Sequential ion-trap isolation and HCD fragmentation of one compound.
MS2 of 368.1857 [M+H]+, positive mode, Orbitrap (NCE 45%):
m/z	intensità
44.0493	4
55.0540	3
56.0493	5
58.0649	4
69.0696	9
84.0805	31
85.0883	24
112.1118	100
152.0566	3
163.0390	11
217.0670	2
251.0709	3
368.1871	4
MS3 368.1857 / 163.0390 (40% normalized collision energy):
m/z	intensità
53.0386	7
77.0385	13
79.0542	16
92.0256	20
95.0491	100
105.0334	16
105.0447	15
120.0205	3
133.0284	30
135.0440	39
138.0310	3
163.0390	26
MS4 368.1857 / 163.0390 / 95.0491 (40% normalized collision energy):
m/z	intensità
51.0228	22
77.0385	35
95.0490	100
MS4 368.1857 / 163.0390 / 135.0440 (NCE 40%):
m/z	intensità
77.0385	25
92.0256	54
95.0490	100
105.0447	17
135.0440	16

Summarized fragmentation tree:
C22H26NO4+, minus C13H19NO gives C9H7O3+, minus C3O2 gives C6H7O+
C22H26NO4+, minus C13H19NO gives C9H7O3+, minus CO gives C8H7O2+
{"formula": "C22H25NO4", "smiles": "COC(=O)c1ccccc1C(=O)c1ccc(OCCN2CCCCC2)cc1", "name": "Pitofenone"}
